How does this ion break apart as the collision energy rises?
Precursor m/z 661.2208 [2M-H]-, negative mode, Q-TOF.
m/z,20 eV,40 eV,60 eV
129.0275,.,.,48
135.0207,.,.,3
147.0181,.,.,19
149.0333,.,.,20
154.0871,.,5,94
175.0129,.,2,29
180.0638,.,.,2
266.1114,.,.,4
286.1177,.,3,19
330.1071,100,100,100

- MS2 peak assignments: 330.1071 C14H15F3N3O3-; 286.1177 C13H15F3N3O-; 175.0129 C6H2F3N2O-; 154.0871 C8H12NO2-; 149.0333 C5H4F3N2-; 147.0181 C5H2F3N2-; 129.0275 C5H3F2N2-
- Top-ranked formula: C14H16F3N3O3
- Give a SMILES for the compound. O=C(O)C1CC12CCN(C(=O)Cn1ccc(C(F)(F)F)n1)CC2
